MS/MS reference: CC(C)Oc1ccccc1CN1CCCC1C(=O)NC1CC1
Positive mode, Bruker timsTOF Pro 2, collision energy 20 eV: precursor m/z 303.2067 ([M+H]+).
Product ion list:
mz,intensity
149.0971,100
303.2071,81
107.0499,48
218.1551,21
